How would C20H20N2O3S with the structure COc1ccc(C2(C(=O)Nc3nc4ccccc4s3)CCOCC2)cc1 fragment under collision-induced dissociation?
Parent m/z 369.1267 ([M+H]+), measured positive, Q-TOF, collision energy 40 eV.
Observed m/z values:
91.0546 7 C7H7+
105.0705 6 C8H9+
121.0651 70 C8H9O+
133.0652 100 C9H9O+
135.0809 67 C9H11O+
147.0808 79 C10H11O+
151.0328 21 C7H7N2S+
158.0731 14 C11H10O+
161.0965 78 C11H13O+
163.0757 52 C10H11O2+
173.0966 25 C12H13O+
191.1071 70 C12H15O2+
